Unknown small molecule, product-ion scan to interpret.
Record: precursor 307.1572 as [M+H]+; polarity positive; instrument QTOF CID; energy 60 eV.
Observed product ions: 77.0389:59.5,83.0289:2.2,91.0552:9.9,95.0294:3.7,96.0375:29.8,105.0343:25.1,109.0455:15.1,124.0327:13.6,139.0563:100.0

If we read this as [M+H]+, the neutral should be 307.1572 - 1.0073 = 306.1499 Da.
Accurate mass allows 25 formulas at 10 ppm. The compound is C15H19FN4O2 (+2.4 ppm, 8 rings plus double bonds).
Fragments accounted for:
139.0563 C8H8FO+, loss of C7H12N4O
109.0455 C7H6F+, loss of C8H14N4O2; fluorobenzyl
96.0375 C6H5F+, loss of C9H15N4O2
95.0294 C6H4F+, loss of C9H16N4O2
77.0389 C6H5+, loss of C9H15FN4O2; phenyl
Proposed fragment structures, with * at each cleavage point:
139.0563 *Cc1ccc(OC)c(F)c1
109.0455 *Cc1ccc(*)c(F)c1
96.0375 *c1ccc(*)c(F)c1
95.0294 *c1ccc(*)c(F)c1
In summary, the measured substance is COc1ccc(CN2CCOC(c3nncn3C)C2)cc1F, of composition C15H19FN4O2.
